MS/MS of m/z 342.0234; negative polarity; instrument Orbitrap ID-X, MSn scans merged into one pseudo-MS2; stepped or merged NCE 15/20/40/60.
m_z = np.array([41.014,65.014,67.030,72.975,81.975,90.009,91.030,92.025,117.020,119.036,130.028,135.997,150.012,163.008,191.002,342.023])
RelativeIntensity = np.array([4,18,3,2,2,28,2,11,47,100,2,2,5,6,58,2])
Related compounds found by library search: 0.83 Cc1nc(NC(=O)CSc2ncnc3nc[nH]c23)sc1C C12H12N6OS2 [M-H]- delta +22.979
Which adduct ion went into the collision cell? [M-H]-
Monoisotopic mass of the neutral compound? 343.0310
Anyone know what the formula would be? C13H9N7OS2
Formula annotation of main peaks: 191.002 C7H3N4OS-, 163.008 C6H3N4S-, 150.012 C6H4N3S-, 119.036 C5H3N4-, 117.020 C5HN4-
Which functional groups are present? amide, thioether, benzene ring, imidazole, pyrimidine
Structure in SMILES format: C(=O)(CSc1ncnc2nc[nH]c12)Nc1cccc2nsnc12
